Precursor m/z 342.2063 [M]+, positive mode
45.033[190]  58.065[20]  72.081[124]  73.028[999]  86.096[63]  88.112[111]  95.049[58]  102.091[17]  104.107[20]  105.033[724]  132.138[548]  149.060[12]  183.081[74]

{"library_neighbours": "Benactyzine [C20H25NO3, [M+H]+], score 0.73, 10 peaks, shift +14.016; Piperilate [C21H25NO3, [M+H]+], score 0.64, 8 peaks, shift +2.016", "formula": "C21H28NO3+", "fragments": "183.081 C13H11O+; 132.138 C7H18NO+; 105.033 C7H5O+; 88.112 C5H14N+; 86.096 C5H12N+; 73.028 C3H5O2+; 72.081 C4H10N+; 45.033 C2H5O+", "smiles": "CC[N+](C)(CC)CCOC(=O)C(O)(c1ccccc1)c1ccccc1", "name": "Methylbenactyzium", "instrument": "Orbitrap ID-X", "collision_energy": "60% (normalized)"}
